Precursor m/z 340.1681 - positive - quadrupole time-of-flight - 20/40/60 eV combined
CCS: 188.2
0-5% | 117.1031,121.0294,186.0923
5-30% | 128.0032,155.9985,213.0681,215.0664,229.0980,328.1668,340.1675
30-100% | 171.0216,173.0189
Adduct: [M+H]+
Formula: C18H26ClNO3
Smiles: CCCOc1c(Cl)cc(CN2CC(C3CCOC3)C2)cc1OC
